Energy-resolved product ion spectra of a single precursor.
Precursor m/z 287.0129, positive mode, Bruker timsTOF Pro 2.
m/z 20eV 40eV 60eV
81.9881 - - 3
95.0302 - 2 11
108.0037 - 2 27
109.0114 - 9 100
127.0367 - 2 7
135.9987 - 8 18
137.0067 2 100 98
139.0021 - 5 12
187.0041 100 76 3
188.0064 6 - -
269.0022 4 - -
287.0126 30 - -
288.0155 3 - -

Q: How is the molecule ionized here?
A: [M+H]+
Q: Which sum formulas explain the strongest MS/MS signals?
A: 137.0067 C7H5OS+, 135.9987 C7H4OS+
Q: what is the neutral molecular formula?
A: C11H8F2N2OS2
Q: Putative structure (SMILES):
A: O=C(Nc1nccs1)c1ccc(SC(F)F)cc1
Q: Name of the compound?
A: 4-[(difluoromethyl)sulfanyl]-N-(1,3-thiazol-2-yl)benzamide
